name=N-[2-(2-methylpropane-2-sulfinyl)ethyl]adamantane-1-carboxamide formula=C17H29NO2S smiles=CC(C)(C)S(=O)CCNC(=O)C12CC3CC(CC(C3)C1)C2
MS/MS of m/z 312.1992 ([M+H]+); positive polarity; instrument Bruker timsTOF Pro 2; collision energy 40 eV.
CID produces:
[76.0224,52]
[135.1175,999]
[206.1548,277]
[256.1375,30]
CCS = 177.1
